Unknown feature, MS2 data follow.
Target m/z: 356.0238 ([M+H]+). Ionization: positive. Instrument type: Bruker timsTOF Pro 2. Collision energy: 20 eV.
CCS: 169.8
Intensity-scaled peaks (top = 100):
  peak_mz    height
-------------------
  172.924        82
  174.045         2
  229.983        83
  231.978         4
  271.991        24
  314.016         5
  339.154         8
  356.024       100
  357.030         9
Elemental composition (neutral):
C13H14BrN3O4
Detected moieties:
amide, morpholine, furan, aryl bromide
Elucidated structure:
O1C(C)CN(C(=O)c2coc(Br)c2)CC1c1nnc(C)o1
